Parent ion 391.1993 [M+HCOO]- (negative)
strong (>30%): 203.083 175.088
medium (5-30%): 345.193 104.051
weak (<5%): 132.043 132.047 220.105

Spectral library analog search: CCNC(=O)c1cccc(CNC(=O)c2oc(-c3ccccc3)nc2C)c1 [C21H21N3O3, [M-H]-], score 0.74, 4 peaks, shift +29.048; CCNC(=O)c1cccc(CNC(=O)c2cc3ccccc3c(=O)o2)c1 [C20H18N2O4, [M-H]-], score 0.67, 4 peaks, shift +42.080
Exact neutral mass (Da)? 346.2005
Formula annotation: C18H26N4O3
Annotated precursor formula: C19H27N4O5-
Annotate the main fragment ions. 345.193 C18H25N4O3-; 203.083 C11H11N2O2-; 175.088 C10H11N2O-
Which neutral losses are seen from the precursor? CH2O2 (formic acid from the adduct) to 345.193
Substructures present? amide, tertiary amine, urea, benzene ring, piperazine, morpholine
Structure, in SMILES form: CCNC(=O)c1cccc(CNC(=O)N2CCN3CCOCC3C2)c1
MS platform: Bruker timsTOF Pro 2
Which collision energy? 40 eV
Collision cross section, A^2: 193.4
